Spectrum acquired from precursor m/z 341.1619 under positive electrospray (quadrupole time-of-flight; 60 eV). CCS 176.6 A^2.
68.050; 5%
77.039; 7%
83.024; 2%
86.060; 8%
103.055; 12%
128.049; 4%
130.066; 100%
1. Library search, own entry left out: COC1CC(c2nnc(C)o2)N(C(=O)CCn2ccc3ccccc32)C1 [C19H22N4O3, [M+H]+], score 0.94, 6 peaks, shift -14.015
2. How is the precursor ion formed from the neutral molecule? [M+H]+
3. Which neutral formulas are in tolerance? C15H29FO3S2 (+1.2 ppm), C17H28Cl2F2 (+3.0 ppm), C18H20N4O3 (+3.2 ppm), C15H24N4O3S (-6.7 ppm); 47 CHNOPSFCl formulas within 10 ppm
4. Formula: C18H20N4O3
5. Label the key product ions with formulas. 130.066 C9H8N+; 128.049 C9H6N+; 86.060 C4H8NO+; 77.039 C6H5+; 68.050 C4H6N+
6. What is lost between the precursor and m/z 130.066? C9H13N3O3
7. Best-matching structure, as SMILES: Cc1noc(C2CC(O)CN2C(=O)CCn2ccc3ccccc32)n1
